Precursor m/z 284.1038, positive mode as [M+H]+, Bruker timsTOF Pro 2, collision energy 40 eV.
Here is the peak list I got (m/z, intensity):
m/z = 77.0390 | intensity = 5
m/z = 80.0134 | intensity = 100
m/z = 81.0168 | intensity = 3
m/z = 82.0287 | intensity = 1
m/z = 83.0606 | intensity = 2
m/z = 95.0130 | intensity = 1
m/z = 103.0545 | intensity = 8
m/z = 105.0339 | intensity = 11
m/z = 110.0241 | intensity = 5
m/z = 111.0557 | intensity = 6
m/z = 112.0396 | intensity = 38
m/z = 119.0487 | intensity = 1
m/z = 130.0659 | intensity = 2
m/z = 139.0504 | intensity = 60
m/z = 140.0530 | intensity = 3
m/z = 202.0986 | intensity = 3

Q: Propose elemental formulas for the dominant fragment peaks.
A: 139.0504 C6H7N2O2+; 111.0557 C5H7N2O+; 80.0134 C4H2NO+
Q: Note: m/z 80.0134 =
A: C4H2NO+
Q: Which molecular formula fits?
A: C15H13N3O3
Q: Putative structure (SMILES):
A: COc1ccc(=O)n(Cc2cc(-c3ccccc3)on2)n1
